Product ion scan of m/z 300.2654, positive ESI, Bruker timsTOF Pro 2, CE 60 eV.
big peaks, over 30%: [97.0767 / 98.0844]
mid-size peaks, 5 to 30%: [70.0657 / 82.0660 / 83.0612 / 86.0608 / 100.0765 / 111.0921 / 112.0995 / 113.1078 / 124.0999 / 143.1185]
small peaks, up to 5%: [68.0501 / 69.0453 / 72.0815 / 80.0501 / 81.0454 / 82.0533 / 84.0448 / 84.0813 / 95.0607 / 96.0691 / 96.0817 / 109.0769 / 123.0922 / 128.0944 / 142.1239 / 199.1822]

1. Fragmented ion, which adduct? [M+H]+
2. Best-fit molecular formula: C16H33N3O2
3. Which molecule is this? N-(butan-2-yl)-2-[4-(2-hydroxy-3,3-dimethylbutyl)piperazin-1-yl]acetamide
4. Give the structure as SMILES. CCC(C)NC(=O)CN1CCN(CC(O)C(C)(C)C)CC1
